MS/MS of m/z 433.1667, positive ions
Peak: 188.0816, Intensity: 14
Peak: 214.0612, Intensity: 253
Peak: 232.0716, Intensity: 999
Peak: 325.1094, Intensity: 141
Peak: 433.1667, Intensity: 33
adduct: [M+H]+
formula: C24H21FN4O3
fragments: 325.1094 C17H14FN4O2+, 214.0612 C11H8N3O2+
smiles: COc1ccc(C2C3=C(CCCC3=O)Nc3c(C(=O)Nc4ccc(F)cc4)cnn32)cc1
name: N-(4-FLUOROPHENYL)-9-(4-METHOXYPHENYL)-8-OXO-4H,5H,6H,7H,8H,9H-PYRAZOLO[3,2-B]QUINAZOLINE-3-CARBOXAMIDE
instrument: Orbitrap ID-X
collision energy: stepped or merged NCE 20/30/60
